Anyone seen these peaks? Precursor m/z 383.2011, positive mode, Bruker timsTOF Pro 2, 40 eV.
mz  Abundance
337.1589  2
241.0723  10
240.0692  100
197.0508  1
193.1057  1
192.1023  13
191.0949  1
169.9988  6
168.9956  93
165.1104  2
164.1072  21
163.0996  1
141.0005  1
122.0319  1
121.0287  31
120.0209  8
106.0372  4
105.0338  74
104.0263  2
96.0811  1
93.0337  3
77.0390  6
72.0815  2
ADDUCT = [M+H]+
PRECURSOR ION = C19H31N2O4S+
FRAGMENTS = 240.0692 C11H14NO3S+; 168.9956 C7H5O3S+; 121.0287 C7H5O2+; 105.0338 C7H5O+; 77.0390 C6H5+
DIAGNOSTIC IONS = 105.0338 = benzoyl, 77.0390 = phenyl
FORMULA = C19H30N2O4S
RDBE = 6
SMILES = CCOCC1CCCN(C(=O)c2cccc(S(=O)(=O)N(CC)CC)c2)C1
